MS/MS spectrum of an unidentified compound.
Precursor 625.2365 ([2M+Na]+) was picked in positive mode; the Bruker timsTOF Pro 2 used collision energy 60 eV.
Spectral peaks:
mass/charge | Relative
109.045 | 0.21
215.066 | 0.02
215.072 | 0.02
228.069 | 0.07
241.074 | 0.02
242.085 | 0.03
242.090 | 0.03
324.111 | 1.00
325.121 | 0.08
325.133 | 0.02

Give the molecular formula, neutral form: C16H16FN3O2. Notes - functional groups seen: urea; benzene ring; aryl fluoride; alkyne. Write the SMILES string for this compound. C#CCN(Cc1ccc(F)cc1)C(=O)NCc1cc(C)on1.
